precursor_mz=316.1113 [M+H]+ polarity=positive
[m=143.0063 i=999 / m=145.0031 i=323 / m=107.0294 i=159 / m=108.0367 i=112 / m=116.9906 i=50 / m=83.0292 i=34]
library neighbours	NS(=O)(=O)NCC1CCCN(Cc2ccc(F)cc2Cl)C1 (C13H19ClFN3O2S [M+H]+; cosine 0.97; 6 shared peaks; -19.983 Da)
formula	C15H19ClFNO3
rdbe	6
smiles	O=C(O)C(CNCc1ccc(Cl)cc1F)C1CCOCC1
instrument	Bruker timsTOF Pro 2
collision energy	60 eV
ccs	170.1
